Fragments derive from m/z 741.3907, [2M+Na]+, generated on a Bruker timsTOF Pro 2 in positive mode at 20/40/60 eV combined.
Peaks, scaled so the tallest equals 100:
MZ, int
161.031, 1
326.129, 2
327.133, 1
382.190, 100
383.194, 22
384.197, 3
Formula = C20H26FN3O2
Fragments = 382.190 C20H26FN3NaO2+
